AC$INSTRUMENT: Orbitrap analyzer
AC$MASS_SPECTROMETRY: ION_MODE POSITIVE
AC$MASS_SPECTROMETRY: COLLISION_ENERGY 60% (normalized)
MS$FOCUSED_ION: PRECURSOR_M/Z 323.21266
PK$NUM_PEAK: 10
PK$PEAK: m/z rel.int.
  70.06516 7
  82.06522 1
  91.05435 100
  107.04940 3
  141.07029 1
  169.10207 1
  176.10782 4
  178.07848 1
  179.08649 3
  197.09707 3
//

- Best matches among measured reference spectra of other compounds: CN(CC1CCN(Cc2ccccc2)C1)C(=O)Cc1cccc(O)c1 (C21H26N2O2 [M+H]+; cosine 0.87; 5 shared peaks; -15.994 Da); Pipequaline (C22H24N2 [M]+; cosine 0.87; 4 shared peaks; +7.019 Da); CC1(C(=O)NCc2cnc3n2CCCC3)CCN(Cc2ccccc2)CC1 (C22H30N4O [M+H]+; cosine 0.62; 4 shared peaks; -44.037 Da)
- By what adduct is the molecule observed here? [M+H]+
- Formula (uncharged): C21H26N2O
- Which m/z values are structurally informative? 91.05435 = benzyl/tropylium
- Which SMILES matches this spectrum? c1ccc(COc2ccccc2CNC2CN3CCC2CC3)cc1
